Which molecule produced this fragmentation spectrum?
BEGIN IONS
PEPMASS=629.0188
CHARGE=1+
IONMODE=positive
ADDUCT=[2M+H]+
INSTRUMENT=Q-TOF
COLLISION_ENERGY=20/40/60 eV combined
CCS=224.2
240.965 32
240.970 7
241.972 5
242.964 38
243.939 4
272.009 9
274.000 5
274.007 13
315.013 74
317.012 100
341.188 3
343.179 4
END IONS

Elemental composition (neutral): C12H12BrFN2O2. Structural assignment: CN1C(=O)NC2CC1(C)Oc1c(F)cc(Br)cc12.
